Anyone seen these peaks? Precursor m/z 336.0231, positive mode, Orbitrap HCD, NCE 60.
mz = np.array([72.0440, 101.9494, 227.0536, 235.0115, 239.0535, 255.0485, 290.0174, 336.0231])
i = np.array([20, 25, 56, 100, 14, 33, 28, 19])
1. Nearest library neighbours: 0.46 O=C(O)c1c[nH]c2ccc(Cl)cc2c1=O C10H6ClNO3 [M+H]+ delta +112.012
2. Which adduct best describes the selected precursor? [M+H]+
3. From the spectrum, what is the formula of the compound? C16H8ClF2NO3
4. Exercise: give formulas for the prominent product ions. 290.0174 C15H7ClF2NO+; 255.0485 C15H7F2NO+; 227.0536 C14H7F2N+
5. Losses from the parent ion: CH2O2 (formic acid (or H2O + CO)) to 290.0174
6. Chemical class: Organoheterocyclic compounds > Quinolines and derivatives > Phenylquinolines
7. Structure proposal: O=C(O)c1cn(-c2ccc(F)cc2)c2cc(Cl)c(F)cc2c1=O
